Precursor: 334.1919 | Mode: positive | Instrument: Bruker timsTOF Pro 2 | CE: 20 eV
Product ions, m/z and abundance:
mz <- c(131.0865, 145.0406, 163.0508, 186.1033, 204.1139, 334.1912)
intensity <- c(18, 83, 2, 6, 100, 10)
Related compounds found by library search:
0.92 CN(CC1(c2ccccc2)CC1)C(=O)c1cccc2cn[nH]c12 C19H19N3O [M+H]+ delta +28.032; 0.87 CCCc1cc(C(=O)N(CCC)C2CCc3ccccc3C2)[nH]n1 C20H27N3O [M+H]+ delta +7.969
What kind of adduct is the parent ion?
[M+H]+
Formula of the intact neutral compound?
C21H23N3O
Assign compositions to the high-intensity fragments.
204.1139 C11H14N3O+; 186.1033 C11H12N3+; 145.0406 C8H5N2O+; 131.0865 C10H11+
Single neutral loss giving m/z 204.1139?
C10H10
What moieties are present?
amide, benzene ring, pyrazole
Top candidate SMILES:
c1(C(=O)N(CCC)C2CCc3ccccc3C2)cccc2cn[nH]c12
Compound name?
N-propyl-N-(1,2,3,4-tetrahydronaphthalen-2-yl)-1H-indazole-7-carboxamide
